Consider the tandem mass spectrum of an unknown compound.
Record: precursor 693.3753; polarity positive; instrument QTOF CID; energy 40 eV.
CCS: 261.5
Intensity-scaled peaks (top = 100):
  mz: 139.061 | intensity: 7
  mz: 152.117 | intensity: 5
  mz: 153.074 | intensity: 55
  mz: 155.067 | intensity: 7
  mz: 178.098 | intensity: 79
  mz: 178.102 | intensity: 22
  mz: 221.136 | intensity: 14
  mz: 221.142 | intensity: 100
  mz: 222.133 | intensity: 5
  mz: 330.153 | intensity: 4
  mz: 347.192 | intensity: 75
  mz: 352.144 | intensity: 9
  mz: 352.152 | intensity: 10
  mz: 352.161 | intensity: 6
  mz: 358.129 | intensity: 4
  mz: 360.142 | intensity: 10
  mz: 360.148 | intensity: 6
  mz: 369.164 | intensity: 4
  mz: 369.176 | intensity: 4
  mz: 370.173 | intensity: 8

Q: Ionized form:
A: [2M+H]+
Q: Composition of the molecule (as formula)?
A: C18H26N4OS
Q: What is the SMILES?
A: CCc1sc(C(C)NC(=O)N2CCCc3c(cnn3C)C2)cc1C
